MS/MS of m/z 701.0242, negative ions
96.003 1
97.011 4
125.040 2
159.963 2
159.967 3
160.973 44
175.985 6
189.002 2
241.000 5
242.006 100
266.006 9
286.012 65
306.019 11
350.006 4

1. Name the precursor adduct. [2M-H]-
2. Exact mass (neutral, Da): 351.0159
3. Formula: C11H11F2N3O4S2
4. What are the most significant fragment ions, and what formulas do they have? 306.019 C10H10F2N3O2S2-, 175.985 C5H6NO2S2-
5. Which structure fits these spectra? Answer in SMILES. Cc1sc(C(=O)O)cc1S(=O)(=O)Nc1ccn(CC(F)F)n1
6. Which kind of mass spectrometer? Bruker timsTOF Pro 2
7. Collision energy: 60 eV
8. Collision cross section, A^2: 241.8
